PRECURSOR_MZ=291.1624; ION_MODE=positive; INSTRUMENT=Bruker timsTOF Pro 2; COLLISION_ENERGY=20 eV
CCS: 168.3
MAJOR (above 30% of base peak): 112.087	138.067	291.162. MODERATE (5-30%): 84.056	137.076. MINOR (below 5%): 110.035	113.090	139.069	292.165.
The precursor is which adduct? [M+H]+
Formulas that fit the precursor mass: C15H19FN4O (+2.9 ppm), C10H19F5N4 (+7.4 ppm), C14H23FO5 (+7.5 ppm), C12H23FN4OS (-8.7 ppm); 17 CHNOPSFCl formulas within 10 ppm
Which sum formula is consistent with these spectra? C15H19FN4O
Can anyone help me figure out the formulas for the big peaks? 138.067 C6H8N3O+; 137.076 C9H10F+; 112.087 C5H10N3+
SMILES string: Cc1ccc(C(C)NC(=O)Nc2ccnn2CC)cc1F
